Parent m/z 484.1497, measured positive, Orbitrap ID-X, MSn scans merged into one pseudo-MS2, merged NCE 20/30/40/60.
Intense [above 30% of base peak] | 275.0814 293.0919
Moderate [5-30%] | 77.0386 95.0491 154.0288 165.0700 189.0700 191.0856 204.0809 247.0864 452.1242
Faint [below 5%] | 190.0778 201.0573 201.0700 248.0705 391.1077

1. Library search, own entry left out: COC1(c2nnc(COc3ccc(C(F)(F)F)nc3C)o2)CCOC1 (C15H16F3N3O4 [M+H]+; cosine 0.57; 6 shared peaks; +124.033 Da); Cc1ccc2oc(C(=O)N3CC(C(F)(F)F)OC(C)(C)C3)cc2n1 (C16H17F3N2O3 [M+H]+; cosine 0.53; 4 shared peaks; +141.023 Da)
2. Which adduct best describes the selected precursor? [M+H]+
3. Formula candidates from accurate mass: C28H19F6N (+0.5 ppm), C27H21N3O6 (-1.3 ppm), C13H31Cl2N7O6S (-1.9 ppm); 166 CHNOPSFCl formulas within 5 ppm
4. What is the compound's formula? C27H21N3O6
5. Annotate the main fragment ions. 452.1242 C26H18N3O5+; 275.0814 C17H11N2O2+; 247.0864 C16H11N2O+; 154.0288 C10H4NO+; 77.0386 C6H5+
6. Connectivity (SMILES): c1(-c2ccccc2)c(-c2ccccc2)n[nH]c(=O)c1C(=O)Nc1cc(C(=O)OC)ccc1C(=O)OC
